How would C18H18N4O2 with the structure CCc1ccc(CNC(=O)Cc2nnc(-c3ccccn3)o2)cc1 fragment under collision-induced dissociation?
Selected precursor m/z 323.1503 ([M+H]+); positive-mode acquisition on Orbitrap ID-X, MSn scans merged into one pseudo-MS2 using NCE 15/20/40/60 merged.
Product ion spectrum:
51.023:3 65.038:16 77.038:8[C6H5+] 78.046:19[C6H6+] 79.054:6[C6H7+] 91.054:50[C7H7+] 93.070:2[C7H9+] 95.049:9 96.044:4 103.054:17[C8H7+] 104.062:23[C8H8+] 105.045:3 115.054:3[C9H7+] 117.070:14[C9H9+] 119.085:100[C9H11+] 188.045:2[C9H6N3O2+] 205.072:4[C9H9N4O2+] 323.150:13[C18H19N4O2+]
